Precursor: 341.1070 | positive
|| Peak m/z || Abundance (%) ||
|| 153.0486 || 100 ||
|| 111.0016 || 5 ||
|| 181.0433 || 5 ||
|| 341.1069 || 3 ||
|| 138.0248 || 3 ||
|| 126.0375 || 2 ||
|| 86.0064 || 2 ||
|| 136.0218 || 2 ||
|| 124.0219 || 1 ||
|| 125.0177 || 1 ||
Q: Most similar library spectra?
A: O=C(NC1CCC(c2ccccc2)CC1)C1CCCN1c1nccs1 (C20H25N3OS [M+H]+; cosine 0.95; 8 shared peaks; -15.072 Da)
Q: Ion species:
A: [M+H]+
Q: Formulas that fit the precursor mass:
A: C17H16N4O2S (+1.0 ppm), C10H18F5N2O3P (+6.5 ppm), C15H15F3N4S (+8.1 ppm), C17H21FO2S2 (+8.9 ppm); 89 CHNOPSFCl formulas within 10 ppm
Q: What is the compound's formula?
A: C17H16N4O2S
Q: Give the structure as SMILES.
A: c1csc(N2CCCC2c2nc(-c3ccc4c(c3)CCO4)no2)n1
Q: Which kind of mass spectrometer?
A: Bruker timsTOF Pro 2
Q: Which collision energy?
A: stepped 20/40/60 eV
Q: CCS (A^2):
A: 181.1
